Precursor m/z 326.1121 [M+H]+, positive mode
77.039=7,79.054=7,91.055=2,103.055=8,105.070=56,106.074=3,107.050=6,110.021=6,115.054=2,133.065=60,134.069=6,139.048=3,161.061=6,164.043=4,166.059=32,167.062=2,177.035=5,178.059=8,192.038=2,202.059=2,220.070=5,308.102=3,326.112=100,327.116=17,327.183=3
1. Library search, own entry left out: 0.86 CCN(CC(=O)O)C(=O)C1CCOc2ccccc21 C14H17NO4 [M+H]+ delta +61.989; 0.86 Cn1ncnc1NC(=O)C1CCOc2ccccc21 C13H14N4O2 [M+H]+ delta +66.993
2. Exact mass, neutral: 325.1038
3. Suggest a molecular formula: C15H14F3N3O2
4. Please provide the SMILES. O=C(Nc1cnn(CC(F)(F)F)c1)C1COc2ccccc2C1
5. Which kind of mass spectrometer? Bruker timsTOF Pro 2
6. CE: stepped 20/40/60 eV
7. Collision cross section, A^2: 173.5
